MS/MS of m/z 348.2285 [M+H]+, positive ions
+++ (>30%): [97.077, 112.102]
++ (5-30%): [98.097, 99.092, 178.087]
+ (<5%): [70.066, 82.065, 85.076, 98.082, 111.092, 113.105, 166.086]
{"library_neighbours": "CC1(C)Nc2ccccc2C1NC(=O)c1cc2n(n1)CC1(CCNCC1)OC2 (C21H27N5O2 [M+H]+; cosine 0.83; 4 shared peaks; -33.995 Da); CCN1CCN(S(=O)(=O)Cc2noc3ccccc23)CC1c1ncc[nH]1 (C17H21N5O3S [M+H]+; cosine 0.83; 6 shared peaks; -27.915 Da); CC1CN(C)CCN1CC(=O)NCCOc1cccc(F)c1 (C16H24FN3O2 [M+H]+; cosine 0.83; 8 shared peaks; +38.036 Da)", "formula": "C19H29N3O3", "fragments": "178.087 C10H12NO2+, 112.102 C6H12N2+, 97.077 C5H9N2+", "smiles": "c1cc2c(cc1NC(=O)CN1CCN(C)C(C(C)C)C1)OCCCO2", "instrument": "Bruker timsTOF Pro 2", "collision_energy": "60 eV", "ccs": "189.1"}
